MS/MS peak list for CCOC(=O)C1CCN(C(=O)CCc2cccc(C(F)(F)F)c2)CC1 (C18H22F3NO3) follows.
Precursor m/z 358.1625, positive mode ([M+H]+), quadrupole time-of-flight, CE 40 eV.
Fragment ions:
dominant (over 30%): 84.0819 [C5H10N+] 112.0765 [C6H10NO+] 153.0521 158.1183 [C8H16NO2+] 173.0582 [C9H8F3+]
intermediate (5 to 30%): 130.0870 [C6H12NO2+] 133.0457 159.0428 [C8H6F3+]
